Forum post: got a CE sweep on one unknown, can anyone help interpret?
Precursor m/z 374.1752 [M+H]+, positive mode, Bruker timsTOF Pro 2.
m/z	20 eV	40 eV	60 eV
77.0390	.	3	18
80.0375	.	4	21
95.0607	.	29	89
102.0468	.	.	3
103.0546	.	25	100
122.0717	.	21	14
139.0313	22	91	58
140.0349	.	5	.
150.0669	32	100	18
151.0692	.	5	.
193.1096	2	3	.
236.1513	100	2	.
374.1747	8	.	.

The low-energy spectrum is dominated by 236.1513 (C11H18N5O+), the high-energy spectrum by 103.0546 (C8H7+).
{"fragments": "236.1513 C11H18N5O+, 150.0669 C7H8N3O+, 139.0313 C8H8Cl+, 122.0717 C6H8N3+, 103.0546 C8H7+, 95.0607 C5H7N2+, 80.0375 C4H4N2+, 77.0390 C6H5+", "formula": "C19H24ClN5O", "smiles": "CC(c1ccc(Cl)cc1)N1CCN(C(=O)c2cnc(N(C)C)cn2)CC1"}
